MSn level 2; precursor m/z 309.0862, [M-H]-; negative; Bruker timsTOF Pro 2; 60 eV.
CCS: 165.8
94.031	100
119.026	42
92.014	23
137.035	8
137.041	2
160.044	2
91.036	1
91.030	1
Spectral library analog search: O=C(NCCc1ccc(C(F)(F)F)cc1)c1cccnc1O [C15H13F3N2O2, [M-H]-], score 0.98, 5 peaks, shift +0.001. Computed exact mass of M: 310.0929. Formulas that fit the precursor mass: C15H13F3N2O2 (+1.8 ppm), C17H20ClFS (-7.6 ppm), C11H20Cl2N4O2 (-9.2 ppm), C13H12F6N2 (+9.7 ppm); 60 CHNOPSFCl formulas within 10 ppm. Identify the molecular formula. C15H13F3N2O2. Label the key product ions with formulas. 137.035 C6H5N2O2-, 92.014 C5H2NO-. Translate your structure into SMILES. O=C(NCCc1ccccc1C(F)(F)F)c1cccnc1O.
